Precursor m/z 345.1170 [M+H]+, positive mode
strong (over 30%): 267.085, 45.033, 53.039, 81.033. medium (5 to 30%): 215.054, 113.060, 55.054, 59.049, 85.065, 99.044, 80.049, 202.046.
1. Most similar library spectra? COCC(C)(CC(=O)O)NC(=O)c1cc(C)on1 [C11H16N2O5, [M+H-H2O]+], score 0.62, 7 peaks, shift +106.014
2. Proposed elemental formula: C14H15F3N4O3
3. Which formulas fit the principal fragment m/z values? 267.085 C12H10F3N4+, 53.039 C4H5+, 45.033 C2H5O+
4. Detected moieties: carboxylic acid; methoxy; pyrrolidine; pyrazole; trifluoromethyl
5. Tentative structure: COCC1(C(=O)O)CCN(c2nccn3nc(C(F)(F)F)cc23)C1
6. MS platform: Orbitrap ID-X
7. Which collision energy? NCE 60
